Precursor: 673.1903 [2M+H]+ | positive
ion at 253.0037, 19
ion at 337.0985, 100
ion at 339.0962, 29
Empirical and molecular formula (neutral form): C13H21ClN2O4S
Structure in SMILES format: CCC(CC)CN(CC)C(=O)c1cc(S(N)(=O)=O)c(Cl)o1
What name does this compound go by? 5-chloro-N-ethyl-N-(2-ethylbutyl)-4-sulfamoylfuran-2-carboxamide
Which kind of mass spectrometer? Bruker timsTOF Pro 2
Energy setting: 20/40/60 eV combined
Collision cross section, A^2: 242.4
